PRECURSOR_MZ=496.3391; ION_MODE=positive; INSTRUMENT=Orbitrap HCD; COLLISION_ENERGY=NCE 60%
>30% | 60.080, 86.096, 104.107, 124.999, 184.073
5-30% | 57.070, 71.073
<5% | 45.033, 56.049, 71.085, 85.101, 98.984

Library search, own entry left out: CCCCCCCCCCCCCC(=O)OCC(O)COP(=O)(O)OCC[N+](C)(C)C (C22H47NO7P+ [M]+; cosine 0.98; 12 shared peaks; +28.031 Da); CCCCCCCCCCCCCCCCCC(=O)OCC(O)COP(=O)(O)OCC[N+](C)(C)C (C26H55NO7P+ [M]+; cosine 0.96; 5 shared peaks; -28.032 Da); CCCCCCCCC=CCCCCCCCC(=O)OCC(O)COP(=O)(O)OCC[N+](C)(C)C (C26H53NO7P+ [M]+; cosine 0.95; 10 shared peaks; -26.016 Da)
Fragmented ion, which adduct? [M]+
Molecular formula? C24H51NO7P+
Do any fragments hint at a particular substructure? 184.073 = phosphocholine head group, 104.107 = choline, 60.080 = protonated trimethylamine, 57.070 = butyl cation
Any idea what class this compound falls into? Glycerophosphocholines
Groups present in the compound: ester, alcohol, quaternary ammonium, phosphate, long alkyl chain
Proposed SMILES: CCCCCCCCCCCCCCCC(=O)OCC(O)COP(=O)(O)OCC[N+](C)(C)C
